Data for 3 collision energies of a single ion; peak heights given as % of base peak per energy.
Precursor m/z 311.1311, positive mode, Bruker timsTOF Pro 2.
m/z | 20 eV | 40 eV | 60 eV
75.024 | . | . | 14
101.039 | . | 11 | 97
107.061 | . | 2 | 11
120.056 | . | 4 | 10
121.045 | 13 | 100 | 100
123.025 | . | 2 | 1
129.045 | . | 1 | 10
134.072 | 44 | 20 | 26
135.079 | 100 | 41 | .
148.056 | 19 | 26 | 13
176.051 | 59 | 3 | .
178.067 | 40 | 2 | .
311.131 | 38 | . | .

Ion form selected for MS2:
[M+H]+
Anyone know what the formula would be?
C17H15FN4O
SMILES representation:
Fc1cccc(-c2nc(CN3CCc4cncnc4C3)co2)c1
